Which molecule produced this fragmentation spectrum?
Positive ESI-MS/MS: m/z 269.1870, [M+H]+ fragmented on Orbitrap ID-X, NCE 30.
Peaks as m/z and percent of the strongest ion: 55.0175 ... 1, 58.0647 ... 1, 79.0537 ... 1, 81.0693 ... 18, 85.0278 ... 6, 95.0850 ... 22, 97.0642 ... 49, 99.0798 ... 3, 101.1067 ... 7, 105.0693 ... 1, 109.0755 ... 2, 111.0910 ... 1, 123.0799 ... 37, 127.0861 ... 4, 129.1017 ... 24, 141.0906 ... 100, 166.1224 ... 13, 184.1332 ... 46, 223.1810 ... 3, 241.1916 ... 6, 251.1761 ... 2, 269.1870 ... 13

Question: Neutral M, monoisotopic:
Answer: 268.1787
Question: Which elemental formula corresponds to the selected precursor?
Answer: C14H25N2O3+
Question: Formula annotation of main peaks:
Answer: 184.1332 C10H18NO2+; 141.0906 C8H13O2+; 129.1017 C6H13N2O+; 123.0799 C8H11O+; 97.0642 C6H9O+
Question: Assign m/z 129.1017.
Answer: C6H13N2O+
Question: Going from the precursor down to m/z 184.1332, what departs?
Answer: C4H7NO
Question: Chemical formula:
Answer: C14H24N2O3
Question: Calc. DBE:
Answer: 4
Question: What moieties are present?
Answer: amide; lactam; piperazine
Question: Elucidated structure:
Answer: CCC1C(=O)NCCN1C(=O)CCC1CCCCO1
